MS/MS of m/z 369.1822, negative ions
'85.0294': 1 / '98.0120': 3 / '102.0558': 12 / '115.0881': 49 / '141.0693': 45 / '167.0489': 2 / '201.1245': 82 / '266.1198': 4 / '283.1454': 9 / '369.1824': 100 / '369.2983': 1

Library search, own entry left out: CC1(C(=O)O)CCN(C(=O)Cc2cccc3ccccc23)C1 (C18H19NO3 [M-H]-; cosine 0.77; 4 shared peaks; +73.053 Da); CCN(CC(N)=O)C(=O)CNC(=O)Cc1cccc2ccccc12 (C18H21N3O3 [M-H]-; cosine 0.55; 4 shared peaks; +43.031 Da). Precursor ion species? [M-H]-. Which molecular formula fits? C21H26N2O4. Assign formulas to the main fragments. 283.1454 C17H19N2O2-; 201.1245 C9H17N2O3-; 141.0693 C11H9-; 115.0881 C5H11N2O-; 102.0558 C4H8NO2-. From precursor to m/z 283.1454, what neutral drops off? C4H6O2. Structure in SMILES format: CC(CNC(=O)C(NC(=O)Cc1ccc2ccccc2c1)C(C)C)C(=O)O. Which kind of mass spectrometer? Bruker timsTOF Pro 2. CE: 20/40/60 eV combined. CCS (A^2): 188.5.
